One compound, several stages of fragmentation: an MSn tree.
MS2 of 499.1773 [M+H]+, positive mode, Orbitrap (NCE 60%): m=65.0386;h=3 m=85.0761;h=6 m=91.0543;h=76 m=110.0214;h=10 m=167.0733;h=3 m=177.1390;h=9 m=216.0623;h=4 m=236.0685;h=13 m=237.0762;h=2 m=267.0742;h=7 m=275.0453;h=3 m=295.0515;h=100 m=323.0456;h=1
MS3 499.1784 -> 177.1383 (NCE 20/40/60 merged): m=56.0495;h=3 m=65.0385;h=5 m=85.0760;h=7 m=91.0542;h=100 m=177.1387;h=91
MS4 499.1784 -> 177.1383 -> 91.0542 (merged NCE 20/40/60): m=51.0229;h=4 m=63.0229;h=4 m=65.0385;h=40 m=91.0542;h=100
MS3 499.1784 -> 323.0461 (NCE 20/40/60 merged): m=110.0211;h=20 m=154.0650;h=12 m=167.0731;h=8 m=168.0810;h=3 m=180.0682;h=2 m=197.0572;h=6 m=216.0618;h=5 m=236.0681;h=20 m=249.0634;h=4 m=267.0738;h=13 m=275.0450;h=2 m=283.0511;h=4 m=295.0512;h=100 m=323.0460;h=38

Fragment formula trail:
C26H26F3N4OS+ -(C15H9F3N2OS)-> C11H17N2+ -(C4H10N2)-> C7H7+
C26H26F3N4OS+ -(C11H16N2)-> C15H10F3N2OS+
{"formula": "C26H25F3N4OS", "smiles": "c1ccccc1CN1CCN(C(=O)CSc2nc3c(c(C(F)(F)F)n2)CCc2ccccc2-3)CC1"}
